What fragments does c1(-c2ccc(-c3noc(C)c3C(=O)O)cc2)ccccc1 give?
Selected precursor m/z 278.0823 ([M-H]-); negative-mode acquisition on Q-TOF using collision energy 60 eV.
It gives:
INTENSE (over 30%): m/z 82.029 [C4H4NO-]
MODERATE (5 to 30%): m/z 190.066 [C14H8N-] 116.051 169.067
Ion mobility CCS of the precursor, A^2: 256.6
